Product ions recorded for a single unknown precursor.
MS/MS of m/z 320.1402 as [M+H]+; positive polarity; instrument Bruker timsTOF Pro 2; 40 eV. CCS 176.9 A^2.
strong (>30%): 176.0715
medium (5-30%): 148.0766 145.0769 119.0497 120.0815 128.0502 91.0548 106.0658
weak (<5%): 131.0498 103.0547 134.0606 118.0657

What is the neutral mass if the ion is [M+H]+? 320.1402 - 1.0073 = 319.1329 Da.
Candidates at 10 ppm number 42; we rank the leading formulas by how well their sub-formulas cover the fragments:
C16H18FN3O3 -0.9 ppm, 100%
C19H17N3O2 +2.7 ppm, 100%
C16H21N3O2S -7.9 ppm, 100%
C9H15F2N9O2 +3.9 ppm, 96%
Result: C19H17N3O2 (+2.7 ppm, RDBE 13). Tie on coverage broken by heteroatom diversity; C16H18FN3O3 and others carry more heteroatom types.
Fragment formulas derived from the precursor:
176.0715 C10H10NO2+, loss of C9H8N2
148.0766 C9H10NO+, loss of C10H8N2O
145.0769 C9H9N2+, loss of C10H9NO2
128.0502 C9H6N+, loss of C10H12N2O2
120.0815 C8H10N+, loss of C11H8N2O2
119.0497 C8H7O+, loss of C11H11N3O
91.0548 C7H7+, loss of C12H11N3O2; benzyl/tropylium
Q: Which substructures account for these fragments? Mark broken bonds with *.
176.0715 *C(C)c1ccc2c(c1)NC(=O)CO2
145.0769 *Nc1ccc2ccccc2n1
128.0502 *c1ccc2ccccc2n1
The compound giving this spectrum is 6-{1-[(quinolin-2-yl)amino]ethyl}-3,4-dihydro-2H-1,4-benzoxazin-3-one, C19H17N3O2, SMILES N(c1ccc2ccccc2n1)C(C)c1ccc2c(c1)NC(=O)CO2.
